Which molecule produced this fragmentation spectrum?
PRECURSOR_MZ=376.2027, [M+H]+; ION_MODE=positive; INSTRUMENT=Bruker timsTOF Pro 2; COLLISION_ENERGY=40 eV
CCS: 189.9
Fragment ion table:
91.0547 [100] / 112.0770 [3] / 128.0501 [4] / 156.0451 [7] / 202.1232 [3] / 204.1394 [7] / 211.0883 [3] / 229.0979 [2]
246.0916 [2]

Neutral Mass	375.1947
Precursor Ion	C23H26N3O2+
Fragments	204.1394 C13H18NO+; 202.1232 C13H16NO+; 156.0451 C10H6NO+; 128.0501 C9H6N+; 91.0547 C7H7+
Diagnostic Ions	91.0547 = benzyl/tropylium
Formula	C23H25N3O2
Rdbe	13
Groups	amide, tertiary amine, benzene ring, pyridine
Smiles	O=C(NCC1CN(Cc2ccccc2)CCCO1)c1ccnc2ccccc12
